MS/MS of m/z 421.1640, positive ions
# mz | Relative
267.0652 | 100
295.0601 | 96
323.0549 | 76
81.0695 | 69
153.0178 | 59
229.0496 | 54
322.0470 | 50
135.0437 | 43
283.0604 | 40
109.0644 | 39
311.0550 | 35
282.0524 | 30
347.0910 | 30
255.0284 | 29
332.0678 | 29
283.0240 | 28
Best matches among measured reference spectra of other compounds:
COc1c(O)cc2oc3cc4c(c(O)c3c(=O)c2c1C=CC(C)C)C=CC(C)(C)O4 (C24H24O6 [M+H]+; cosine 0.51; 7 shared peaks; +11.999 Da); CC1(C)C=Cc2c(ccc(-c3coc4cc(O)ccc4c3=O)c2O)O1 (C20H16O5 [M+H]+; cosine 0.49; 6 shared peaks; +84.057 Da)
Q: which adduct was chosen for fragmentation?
[M+H]+
What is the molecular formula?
C25H24O6
Product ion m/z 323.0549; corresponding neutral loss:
C7H14
Unsaturation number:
14
Natural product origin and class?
Shikimates and Phenylpropanoids / Flavonoids / Flavones
Inferred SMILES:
CC(C)=CCc1c(-c2ccc(O)c3c2OC(C)(C)C=C3)oc2cc(O)cc(O)c2c1=O
Name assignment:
Kuwanon A
Most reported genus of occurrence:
Morus
Which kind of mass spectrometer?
Orbitrap ID-X
Which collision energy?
NCE 60%
